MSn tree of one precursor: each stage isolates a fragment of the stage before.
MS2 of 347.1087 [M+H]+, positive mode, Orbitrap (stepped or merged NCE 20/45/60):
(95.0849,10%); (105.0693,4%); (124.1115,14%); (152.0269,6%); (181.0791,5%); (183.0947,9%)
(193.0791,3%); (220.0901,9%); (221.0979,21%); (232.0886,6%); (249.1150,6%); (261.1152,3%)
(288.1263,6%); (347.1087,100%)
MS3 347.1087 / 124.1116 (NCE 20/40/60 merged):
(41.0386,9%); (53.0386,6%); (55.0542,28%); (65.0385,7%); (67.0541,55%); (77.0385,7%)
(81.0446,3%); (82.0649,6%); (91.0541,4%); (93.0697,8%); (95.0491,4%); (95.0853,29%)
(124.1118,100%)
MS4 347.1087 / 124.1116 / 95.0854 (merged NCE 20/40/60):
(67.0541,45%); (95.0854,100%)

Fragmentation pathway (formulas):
C17H20ClN4S+, minus C9H6ClN3S gives C8H14N+, minus CH3N gives C7H11+
1. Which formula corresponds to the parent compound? C17H19ClN4S
2. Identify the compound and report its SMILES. CC1CCC2(CC1)C(Nc1cccc(Cl)c1)=NC(=S)N2CC#N
